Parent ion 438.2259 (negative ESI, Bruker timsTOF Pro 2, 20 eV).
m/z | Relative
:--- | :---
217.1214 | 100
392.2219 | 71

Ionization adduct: [M+HCOO]-
Which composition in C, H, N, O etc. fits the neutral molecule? C21H27N7O
Exercise: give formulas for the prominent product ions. 392.2219 C21H26N7O-; 217.1214 C10H13N6-
Which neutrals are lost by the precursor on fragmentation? CH2O2 (formic acid from the adduct) to 392.2219
Structure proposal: Cc1cc(C)cc(C(C)NC(=O)N2CCN(c3ncnc4c3cnn4C)CC2)c1
